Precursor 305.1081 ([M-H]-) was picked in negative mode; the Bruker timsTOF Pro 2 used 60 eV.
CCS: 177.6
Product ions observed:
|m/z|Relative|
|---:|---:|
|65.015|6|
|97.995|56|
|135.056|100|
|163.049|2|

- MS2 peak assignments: 135.056 C7H7N2O-; 97.995 C3H2N2S-
- Fragment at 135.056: C7H7N2O-
- From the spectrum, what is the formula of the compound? C14H18N4O2S
- Structure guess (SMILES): Cc1nc(C)c(CC(=O)Nc2nc(C(C)C)cs2)c(=O)[nH]1
